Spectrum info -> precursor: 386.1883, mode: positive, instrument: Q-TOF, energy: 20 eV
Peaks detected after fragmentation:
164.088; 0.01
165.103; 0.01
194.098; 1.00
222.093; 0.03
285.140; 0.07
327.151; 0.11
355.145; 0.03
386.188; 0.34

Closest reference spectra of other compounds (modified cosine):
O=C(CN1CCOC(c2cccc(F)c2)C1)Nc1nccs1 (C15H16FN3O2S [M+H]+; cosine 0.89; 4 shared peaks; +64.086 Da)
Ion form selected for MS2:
[M+H]+
Predicted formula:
C21H24FN3O3
MS2 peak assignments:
327.151 C19H20FN2O2+; 285.140 C17H18FN2O+; 194.098 C11H13FNO+
Best-matching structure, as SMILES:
CNC(=O)C(NC(=O)CN1CCOC(c2cccc(F)c2)C1)c1ccccc1
Identity:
2-{2-[2-(3-fluorophenyl)morpholin-4-yl]acetamido}-N-methyl-2-phenylacetamide
